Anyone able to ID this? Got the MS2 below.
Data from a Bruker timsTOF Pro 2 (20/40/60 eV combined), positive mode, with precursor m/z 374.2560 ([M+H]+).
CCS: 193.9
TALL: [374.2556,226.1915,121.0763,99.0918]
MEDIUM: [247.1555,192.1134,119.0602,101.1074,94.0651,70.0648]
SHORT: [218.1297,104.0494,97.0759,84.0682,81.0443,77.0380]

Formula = C20H31N5O2
Smiles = O=C(CN1CCN(C(=O)C2CCc3cn[nH]c3C2)CC1)NC1CCCCC1
